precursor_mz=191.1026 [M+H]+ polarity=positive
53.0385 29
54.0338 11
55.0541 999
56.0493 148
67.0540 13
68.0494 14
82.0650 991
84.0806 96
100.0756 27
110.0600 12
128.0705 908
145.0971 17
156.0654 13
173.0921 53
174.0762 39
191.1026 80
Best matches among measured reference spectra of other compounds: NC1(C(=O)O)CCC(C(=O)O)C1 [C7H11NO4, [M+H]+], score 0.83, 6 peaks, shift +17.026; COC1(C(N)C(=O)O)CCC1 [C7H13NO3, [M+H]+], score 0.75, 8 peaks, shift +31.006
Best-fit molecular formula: C7H14N2O4
The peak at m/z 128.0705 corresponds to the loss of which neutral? CH5NO2
Compound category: Organic acids and derivatives > Carboxylic acids and derivatives
Structural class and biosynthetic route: Amino acids and Peptides; Small peptides
Best-matching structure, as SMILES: O=C(O)C(N)CCCC(N)C(=O)O
Proper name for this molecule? 2,6-Diaminopimelic acid
What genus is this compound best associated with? Streptomyces
Instrument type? Orbitrap ID-X, MSn scans merged into one pseudo-MS2
Collision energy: stepped or merged NCE 20/30/40/60
